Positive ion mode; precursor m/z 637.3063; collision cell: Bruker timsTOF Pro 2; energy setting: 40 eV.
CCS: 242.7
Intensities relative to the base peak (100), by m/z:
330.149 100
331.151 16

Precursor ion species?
[2M+Na]+
Calc. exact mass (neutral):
307.1584
Which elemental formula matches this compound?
C17H22FNO3
